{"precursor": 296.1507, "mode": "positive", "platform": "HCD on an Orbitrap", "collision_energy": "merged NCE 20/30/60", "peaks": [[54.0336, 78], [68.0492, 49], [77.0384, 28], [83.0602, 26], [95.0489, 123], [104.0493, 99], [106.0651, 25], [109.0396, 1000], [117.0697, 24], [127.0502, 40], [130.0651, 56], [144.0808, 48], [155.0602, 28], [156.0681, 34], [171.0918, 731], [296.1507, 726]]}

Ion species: [M+H]+
So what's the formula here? C16H17N5O
Inferred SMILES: Cn1nccc1C(=O)NCCc1cnn(-c2ccccc2)c1
